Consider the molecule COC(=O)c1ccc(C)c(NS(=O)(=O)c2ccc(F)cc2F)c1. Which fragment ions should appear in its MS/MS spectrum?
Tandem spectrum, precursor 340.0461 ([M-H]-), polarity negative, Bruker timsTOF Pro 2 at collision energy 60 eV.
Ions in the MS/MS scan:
73.0087|9%, 93.0147|100%, 104.0508|7%,
105.0582|6%, 113.0208|63%, 149.0465|2%
